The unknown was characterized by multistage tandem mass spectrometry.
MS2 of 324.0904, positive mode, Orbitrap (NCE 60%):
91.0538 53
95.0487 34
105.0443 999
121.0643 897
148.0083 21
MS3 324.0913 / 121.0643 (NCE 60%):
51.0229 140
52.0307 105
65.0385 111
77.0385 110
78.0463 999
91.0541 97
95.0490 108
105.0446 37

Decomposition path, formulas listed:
C16H14N5OS+, minus C8H5N5S gives C8H9O+
Which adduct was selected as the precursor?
[M+H]+
Formula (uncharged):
C16H13N5OS
Identify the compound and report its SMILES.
COc1ccc(Cc2nn3c(-c4cccnc4)nnc3s2)cc1
